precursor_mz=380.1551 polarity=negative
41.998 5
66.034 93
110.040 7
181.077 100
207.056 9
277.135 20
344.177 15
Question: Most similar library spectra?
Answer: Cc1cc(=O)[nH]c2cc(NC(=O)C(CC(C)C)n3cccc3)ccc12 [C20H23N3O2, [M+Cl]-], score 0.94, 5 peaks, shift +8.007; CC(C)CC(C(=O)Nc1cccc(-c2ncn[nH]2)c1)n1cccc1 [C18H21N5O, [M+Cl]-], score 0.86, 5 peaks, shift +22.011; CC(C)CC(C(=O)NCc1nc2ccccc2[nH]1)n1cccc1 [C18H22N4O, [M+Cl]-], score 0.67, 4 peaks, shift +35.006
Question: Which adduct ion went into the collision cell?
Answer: [M+Cl]-
Question: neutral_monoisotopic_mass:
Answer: 345.1853
Question: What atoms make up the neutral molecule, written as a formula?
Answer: C19H24FN3O2
Question: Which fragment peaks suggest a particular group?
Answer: 41.998 = cyanate
Question: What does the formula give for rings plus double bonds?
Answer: 9
Question: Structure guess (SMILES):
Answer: CC(C)CC(C(=O)Nc1ccc(F)c(C(=O)N(C)C)c1)n1cccc1
Question: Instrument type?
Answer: Orbitrap ID-X
Question: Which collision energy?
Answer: NCE 60%
